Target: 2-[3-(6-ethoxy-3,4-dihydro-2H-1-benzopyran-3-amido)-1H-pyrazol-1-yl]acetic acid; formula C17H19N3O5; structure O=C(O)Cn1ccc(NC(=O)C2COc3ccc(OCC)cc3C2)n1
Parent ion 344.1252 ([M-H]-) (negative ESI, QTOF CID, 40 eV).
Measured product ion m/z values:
Large (over 30%):
148.053 [C7H6N3O-]
Medium (5 to 30%):
177.092 [C11H13O2-]; 161.048 [C9H7NO2-]; 220.097 [C12H14NO3-]
Small (up to 5%):
190.087 [C11H12NO2-]; 191.061; 173.048 [C10H7NO2-]
